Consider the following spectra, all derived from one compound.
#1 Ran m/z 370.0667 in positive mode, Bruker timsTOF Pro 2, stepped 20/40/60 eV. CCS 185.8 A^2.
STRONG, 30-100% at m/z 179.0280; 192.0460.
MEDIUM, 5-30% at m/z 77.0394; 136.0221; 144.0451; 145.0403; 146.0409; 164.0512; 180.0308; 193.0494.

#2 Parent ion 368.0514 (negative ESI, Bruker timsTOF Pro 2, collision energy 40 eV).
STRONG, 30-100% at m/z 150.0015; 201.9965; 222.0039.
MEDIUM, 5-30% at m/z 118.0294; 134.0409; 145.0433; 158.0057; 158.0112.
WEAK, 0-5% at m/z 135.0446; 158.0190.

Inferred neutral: 369.0594 from 370.0667 as [M+H]+, 369.0587 from 368.0514 as [M-H]-
Formula	C18H12FN3O3S
Fragments	from the [M-H]- precursor, 222.0039 C10H5FNO2S-; 201.9965 C10H4NO2S-; 158.0057 C9HFNO-; 134.0409 C8H5FN-; 118.0294 C7H4NO-
Smiles	O=C1CC(Sc2nnc(-c3ccccc3)o2)C(=O)N1c1ccccc1F
